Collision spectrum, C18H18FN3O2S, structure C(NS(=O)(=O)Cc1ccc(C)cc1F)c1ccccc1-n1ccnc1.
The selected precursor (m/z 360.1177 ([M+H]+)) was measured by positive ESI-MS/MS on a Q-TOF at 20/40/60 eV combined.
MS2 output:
[77.039, 3],[103.055, 7],[123.061, 54] (C8H8F+),[130.066, 4],[155.061, 4],[157.077, 12],[170.072, 3],[172.088, 34],[174.103, 3],[220.055, 4],[296.156, 7],[360.119, 100] (C18H19FN3O2S+).
Collision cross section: 179.3
